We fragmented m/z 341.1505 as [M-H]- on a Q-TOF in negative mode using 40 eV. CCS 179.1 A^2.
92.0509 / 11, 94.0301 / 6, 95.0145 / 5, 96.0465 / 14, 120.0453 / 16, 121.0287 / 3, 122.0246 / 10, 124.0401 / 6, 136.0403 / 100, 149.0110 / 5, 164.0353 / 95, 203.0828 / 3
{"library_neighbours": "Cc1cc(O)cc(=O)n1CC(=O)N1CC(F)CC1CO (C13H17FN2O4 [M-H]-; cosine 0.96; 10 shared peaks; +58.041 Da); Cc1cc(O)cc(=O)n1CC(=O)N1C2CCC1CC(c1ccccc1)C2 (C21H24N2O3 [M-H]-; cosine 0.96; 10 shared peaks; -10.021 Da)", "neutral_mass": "342.1580", "candidate_formulas": "C19H22N2O4 (-0.5 ppm), C18H27ClO4 (-5.9 ppm), C15H32ClO2PS (+8.4 ppm); 59 CHNOPSFCl formulas within 10 ppm", "formula": "C19H22N2O4", "precursor_ion": "C19H21N2O4-", "groups": "amide; methoxy; benzene ring; pyridine", "smiles": "COc1ccccc1CN(C(=O)Cn1c(C)cc(O)cc1=O)C1CC1"}
